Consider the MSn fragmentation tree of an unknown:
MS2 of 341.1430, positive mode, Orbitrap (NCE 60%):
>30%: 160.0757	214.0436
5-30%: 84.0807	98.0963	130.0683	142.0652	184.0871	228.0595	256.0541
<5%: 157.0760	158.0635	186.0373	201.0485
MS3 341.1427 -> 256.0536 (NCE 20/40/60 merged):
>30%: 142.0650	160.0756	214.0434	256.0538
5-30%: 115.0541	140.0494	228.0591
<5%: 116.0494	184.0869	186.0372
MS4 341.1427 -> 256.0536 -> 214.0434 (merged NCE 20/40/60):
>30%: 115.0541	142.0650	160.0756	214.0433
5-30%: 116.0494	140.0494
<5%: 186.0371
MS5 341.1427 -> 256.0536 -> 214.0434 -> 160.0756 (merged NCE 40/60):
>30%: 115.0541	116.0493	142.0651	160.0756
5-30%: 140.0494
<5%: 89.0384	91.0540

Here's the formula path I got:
C18H21N4OS+ -(C5H11N)-> C13H10N3OS+ -(C2H2O)-> C11H8N3S+
Which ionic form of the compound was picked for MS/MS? [M+H]+. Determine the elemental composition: C18H20N4OS. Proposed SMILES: Cc1cc2nnc(SCC(=O)N3CCCCC3)n2c2ccccc12.
